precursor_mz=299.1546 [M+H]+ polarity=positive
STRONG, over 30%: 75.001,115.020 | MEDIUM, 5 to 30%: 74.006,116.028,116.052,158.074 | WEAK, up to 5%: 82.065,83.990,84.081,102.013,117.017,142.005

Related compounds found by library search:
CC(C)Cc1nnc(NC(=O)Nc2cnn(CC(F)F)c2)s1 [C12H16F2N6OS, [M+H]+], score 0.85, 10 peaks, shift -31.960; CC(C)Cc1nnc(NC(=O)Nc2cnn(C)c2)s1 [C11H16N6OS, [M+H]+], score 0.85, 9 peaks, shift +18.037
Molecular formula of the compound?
C13H22N4O2S
Top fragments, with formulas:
158.074 C6H12N3S+, 116.028 C3H6N3S+, 82.065 C5H8N+
Annotated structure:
CC(C)Cc1nnc(NC(=O)NC2(C)CCOCC2)s1
Which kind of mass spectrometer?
Bruker timsTOF Pro 2
Energy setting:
60 eV
Collision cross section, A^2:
176.4
